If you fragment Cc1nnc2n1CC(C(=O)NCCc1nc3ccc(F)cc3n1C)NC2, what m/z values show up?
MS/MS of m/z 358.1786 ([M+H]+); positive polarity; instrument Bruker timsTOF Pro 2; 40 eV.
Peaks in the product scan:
177.083 100 C10H10FN2+
194.105 71 C8H12N5O+
165.083 29 C9H10FN2+
137.083 28
182.105 11 C7H12N5O+
220.088 10 C11H11FN3O+
83.061 9 C4H7N2+
96.056 9 C4H6N3+
84.056 7 C3H6N3+
155.094 6
204.094 5 C11H11FN3+
358.178 5 C17H21FN7O+
